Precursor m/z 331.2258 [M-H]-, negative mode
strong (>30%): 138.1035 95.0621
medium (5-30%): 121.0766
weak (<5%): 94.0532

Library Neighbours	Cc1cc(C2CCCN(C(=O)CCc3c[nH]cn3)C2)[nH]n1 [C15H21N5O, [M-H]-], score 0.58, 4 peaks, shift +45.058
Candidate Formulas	C14H29FN6O2 (-1.6 ppm), C17H28N6O (+1.9 ppm), C14H32N6OS (-8.3 ppm), C17H33FN2OS (+10.0 ppm); 15 CHNOPSFCl formulas within 10 ppm
Formula	C17H28N6O
Precursor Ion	C17H27N6O-
Smiles	CCc1nn(C)c(CC)c1CNC(=O)NC(C)Cc1cc(C)[nH]n1
Instrument	Bruker timsTOF Pro 2
Collision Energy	40 eV
Ccs	184.9
